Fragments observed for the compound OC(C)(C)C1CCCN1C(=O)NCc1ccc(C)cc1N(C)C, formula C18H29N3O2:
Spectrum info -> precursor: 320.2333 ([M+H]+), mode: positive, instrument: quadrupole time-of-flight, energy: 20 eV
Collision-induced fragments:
Abundant (>30%): [130.1234, 136.1128, 148.1128, 156.1027, 191.1184, 320.2334]
Less abundant (5-30%): [185.1290]
Low abundance (<5%): [112.1126, 167.1190]
